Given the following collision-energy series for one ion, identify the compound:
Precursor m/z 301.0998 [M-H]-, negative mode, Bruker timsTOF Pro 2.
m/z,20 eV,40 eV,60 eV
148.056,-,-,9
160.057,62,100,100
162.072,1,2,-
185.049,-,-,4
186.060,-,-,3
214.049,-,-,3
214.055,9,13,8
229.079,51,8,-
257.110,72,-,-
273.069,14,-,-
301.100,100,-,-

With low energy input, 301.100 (C16H14FN2O3-) is the prominent product ion; with high energy input, 160.057 (C10H7FN-) is.
Write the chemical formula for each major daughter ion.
273.069 C14H10FN2O3-, 257.110 C15H14FN2O-, 229.079 C13H10FN2O-, 214.055 C12H7FN2O-, 160.057 C10H7FN-
Deduce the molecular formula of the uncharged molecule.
C16H15FN2O3
Propose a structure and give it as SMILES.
Cc1nc2cc(F)ccc2cc1C(=O)NC1(C(=O)O)CCC1
